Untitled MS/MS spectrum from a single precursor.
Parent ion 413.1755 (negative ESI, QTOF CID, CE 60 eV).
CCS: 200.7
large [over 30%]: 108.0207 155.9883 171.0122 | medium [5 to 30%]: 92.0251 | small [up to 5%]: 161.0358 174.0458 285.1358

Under [M+HCOO]-, neutral M equals 413.1755 - 44.9982 = 368.1773 Da.
63 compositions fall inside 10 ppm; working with C18H28N2O4S (+0.9 ppm; RDBE 6).
Main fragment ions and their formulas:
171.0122 C7H7O3S-, loss of C12H22N2O3
155.9883 C6H4O3S-, loss of C13H25N2O3
108.0207 C6H4O2-, loss of C13H25N2O4S
92.0251 C6H4O-, loss of C13H25N2O5S
Pieces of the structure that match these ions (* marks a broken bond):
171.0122 *Oc1ccc(S(C)(=O)=O)cc1
155.9883 *Oc1ccc(S(*)(=O)=O)cc1
92.0251 *Oc1ccc(*)cc1
On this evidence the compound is 1-[2-(aminomethyl)-3-methylpiperidin-1-yl]-4-(4-methanesulfonylphenoxy)butan-1-one (C18H28N2O4S), SMILES CC1CCCN(C(=O)CCCOc2ccc(S(C)(=O)=O)cc2)C1CN.
